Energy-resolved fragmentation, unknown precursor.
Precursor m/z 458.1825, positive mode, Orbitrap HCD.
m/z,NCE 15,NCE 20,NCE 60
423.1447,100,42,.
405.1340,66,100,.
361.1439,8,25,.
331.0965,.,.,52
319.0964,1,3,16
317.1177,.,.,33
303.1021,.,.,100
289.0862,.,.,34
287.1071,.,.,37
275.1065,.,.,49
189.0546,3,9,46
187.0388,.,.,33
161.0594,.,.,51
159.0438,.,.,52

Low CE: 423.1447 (C24H23O7+) most intense. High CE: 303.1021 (C20H15O3+) most intense.
PRECURSOR_TYPE: [M+NH4]+. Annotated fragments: 423.1447 C24H23O7+, 405.1340 C24H21O6+, 361.1439 C23H21O4+, 331.0965 C21H15O4+, 319.0964 C20H15O4+, 317.1177 C21H17O3+, 303.1021 C20H15O3+, 289.0862 C19H13O3+. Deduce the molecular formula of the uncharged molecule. C24H24O8. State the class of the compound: Depsides and depsidones. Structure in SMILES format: c1c(O)c(CO)c2c(c1C(C)=CC(=O)O)C(=O)Oc1c(C)c(OC)cc(C(C)=CC)c1O2. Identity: Auranticin A. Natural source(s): Pycnidiophora aurantiaca.
